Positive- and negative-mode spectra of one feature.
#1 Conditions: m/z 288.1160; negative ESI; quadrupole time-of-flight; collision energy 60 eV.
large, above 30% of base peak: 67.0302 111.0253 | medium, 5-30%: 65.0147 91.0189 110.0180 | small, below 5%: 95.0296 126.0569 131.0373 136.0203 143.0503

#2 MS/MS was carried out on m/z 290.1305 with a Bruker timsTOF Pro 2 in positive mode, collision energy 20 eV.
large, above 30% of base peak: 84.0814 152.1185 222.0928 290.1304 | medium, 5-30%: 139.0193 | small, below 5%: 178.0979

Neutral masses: 289.1233 from 288.1160 as [M-H]-, 289.1232 from 290.1305 as [M+H]+.
1. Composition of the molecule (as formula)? C15H16FN3O2
2. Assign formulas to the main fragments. from the [M-H]- precursor, 136.0203 C7H3FNO-, 111.0253 C6H4FO-, 91.0189 C6H3O-, 67.0302 C3H3N2-, 65.0147 C3HN2-
3. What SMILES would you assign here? O=C(c1c(O)cccc1F)N1CCCC(n2cccn2)C1
4. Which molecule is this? 3-fluoro-2-[3-(1H-pyrazol-1-yl)piperidine-1-carbonyl]phenol
